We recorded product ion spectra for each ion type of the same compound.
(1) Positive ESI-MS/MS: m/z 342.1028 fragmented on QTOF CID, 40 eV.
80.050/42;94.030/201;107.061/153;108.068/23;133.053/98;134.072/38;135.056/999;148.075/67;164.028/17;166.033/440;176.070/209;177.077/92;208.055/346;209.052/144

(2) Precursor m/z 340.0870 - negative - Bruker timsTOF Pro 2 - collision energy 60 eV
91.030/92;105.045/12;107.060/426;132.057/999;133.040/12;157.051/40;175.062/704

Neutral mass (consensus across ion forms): 341.0955 from 342.1028 as [M+H]+, 341.0943 from 340.0870 as [M-H]-
FORMULA	C16H15N5O2S
FRAGMENTS	from the [M+H]+ precursor, 208.055 C9H10N3OS+, 135.056 C7H7N2O+, 134.072 C7H8N3+, 107.061 C6H7N2+
SMILES	COc1ccc(-c2nsc(NC(=O)c3cnc(C)nc3C)n2)cc1
NAME	N-[3-(4-methoxyphenyl)-1,2,4-thiadiazol-5-yl]-2,4-dimethylpyrimidine-5-carboxamide
